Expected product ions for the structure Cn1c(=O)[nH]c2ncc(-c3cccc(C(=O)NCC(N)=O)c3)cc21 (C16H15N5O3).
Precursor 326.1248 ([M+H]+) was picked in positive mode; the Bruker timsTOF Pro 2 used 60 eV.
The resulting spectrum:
140.0499; 19 / 154.0623; 11 / 169.0763; 12 / 181.0695; 13 / 196.0873; 16 "C12H10N3+" / 209.0589; 15 / 224.0822; 69 "C13H10N3O+" / 225.0897; 100
CCS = 189.3
